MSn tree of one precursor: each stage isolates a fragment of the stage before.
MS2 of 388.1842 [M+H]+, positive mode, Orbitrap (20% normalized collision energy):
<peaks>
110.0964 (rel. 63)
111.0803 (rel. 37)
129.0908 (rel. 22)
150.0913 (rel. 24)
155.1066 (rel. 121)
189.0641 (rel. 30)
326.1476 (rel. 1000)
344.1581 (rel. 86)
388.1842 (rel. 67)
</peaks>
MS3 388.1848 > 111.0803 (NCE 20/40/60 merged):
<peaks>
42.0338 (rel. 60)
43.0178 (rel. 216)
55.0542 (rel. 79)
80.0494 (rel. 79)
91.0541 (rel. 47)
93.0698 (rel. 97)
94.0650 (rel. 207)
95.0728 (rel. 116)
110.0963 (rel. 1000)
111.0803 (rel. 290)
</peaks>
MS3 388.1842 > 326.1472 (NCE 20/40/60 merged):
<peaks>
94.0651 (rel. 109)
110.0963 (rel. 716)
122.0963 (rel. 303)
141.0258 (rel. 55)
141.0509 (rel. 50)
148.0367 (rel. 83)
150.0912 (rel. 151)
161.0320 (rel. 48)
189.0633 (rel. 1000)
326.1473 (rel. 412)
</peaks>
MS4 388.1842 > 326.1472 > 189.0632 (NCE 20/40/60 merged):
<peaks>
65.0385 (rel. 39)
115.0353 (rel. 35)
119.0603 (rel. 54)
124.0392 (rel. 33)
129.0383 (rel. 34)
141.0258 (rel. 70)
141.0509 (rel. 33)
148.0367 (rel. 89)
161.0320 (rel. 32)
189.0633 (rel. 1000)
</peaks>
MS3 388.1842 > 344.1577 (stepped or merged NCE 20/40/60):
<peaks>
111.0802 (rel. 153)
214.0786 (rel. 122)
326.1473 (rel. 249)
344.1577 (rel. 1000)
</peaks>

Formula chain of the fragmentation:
C18H25F3N3O3+ -(C11H14F3N3O2)-> C7H11O+
C18H25F3N3O3+ -(C2H6O2)-> C16H19F3N3O+ -(C8H11NO)-> C8H8F3N2+
C18H25F3N3O3+ -(C2H4O)-> C16H21F3N3O2+
- Which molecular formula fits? C18H24F3N3O3
- Report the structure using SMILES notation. N1(C(=O)Cn2nc(C(F)(F)F)c3c2CCC3)CCCC(C2(C)OCCO2)C1
